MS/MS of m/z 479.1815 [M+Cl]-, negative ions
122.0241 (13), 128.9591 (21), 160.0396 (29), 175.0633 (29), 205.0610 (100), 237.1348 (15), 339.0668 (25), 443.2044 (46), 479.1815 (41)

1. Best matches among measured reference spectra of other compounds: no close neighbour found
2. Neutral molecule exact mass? 444.2121
3. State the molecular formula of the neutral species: C21H28N6O5
4. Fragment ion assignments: 443.2044 C21H27N6O5-; 237.1348 C11H17N4O2-
5. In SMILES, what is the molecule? CCC(NC(=O)Nc1cnn(CC(=O)N2CC(C)OC(C)C2)c1)c1cccc([N+](=O)[O-])c1
6. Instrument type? Orbitrap ID-X
7. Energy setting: merged NCE 20/30/60
